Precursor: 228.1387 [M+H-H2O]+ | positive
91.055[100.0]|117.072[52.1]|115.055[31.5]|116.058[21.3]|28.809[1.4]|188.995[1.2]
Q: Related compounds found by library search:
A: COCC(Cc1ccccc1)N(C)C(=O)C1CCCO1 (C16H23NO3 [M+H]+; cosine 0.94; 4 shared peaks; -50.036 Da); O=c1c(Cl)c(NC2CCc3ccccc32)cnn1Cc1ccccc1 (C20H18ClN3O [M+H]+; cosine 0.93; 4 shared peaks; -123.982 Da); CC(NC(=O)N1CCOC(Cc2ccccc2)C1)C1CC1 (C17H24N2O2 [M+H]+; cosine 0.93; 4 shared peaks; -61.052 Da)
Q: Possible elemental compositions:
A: C8H19N7S (-1.1 ppm), C15H19NO2 (+1.7 ppm), C10H20ClN5 (+5.2 ppm); 6 CHNOPSFCl formulas within 10 ppm
Q: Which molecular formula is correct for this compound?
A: C15H19NO2
Q: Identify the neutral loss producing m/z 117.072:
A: C6H9NO
Q: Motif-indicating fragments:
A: 91.055 = benzyl/tropylium
Q: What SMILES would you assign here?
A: O=C(NCC(CO)c1ccccc1)C1CC=CC1
Q: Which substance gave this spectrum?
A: N-(3-hydroxy-2-phenylpropyl)cyclopent-3-ene-1-carboxamide
Q: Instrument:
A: Bruker timsTOF Pro 2
Q: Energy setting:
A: 40 eV
Q: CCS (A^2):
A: 152.3
